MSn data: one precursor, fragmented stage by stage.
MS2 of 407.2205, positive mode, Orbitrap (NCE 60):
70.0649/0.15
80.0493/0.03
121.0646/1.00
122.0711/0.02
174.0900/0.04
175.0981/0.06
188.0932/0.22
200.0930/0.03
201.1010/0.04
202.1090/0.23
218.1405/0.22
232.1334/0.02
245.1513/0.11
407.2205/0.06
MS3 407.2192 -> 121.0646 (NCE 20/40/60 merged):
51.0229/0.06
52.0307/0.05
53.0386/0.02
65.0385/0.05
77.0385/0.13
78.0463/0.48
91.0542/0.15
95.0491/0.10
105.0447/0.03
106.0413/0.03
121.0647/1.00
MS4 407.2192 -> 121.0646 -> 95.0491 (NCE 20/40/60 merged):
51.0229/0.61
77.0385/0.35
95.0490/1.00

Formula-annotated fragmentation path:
C22H27N6O2+ -(C14H18N6O)-> C8H9O+ -(C2H2)-> C6H7O+
Selected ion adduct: [M+H]+. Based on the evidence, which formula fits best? C22H26N6O2. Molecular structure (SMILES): COc1ccc(CCC(=O)N2CCN(c3cnn4c(C5CC5)nnc4c3)CC2)cc1. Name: 1-(4-{3-CYCLOPROPYL-[1,2,4]TRIAZOLO[4,3-B]PYRIDAZIN-7-YL}PIPERAZIN-1-YL)-3-(4-METHOXYPHENYL)PROPAN-1-ONE.
